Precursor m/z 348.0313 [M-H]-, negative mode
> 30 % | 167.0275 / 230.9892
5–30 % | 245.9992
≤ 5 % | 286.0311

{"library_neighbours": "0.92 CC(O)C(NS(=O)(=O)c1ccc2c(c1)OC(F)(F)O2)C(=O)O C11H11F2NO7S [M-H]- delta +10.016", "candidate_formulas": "C13H16ClNO6S (-0.3 ppm), C9H9ClF5N5O2 (+6.0 ppm), C15H4FN7O3 (+7.5 ppm), C9H20NO7PS2 (-9.5 ppm); 118 CHNOPSFCl formulas within 10 ppm", "formula": "C13H16ClNO6S", "smiles": "CC1Cc2cc(S(=O)(=O)NC(C(=O)O)C(C)O)cc(Cl)c2O1", "instrument": "Bruker timsTOF Pro 2", "collision_energy": "40 eV", "ccs": "174.8"}
